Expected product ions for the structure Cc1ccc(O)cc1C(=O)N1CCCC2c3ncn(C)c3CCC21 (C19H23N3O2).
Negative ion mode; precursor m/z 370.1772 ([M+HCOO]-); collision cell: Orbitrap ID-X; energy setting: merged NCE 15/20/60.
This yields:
High at m/z 44.9978 324.1717 [C19H22N3O2-].
Mid at m/z 107.0496 [C7H7O-].
Low at m/z 322.1552.
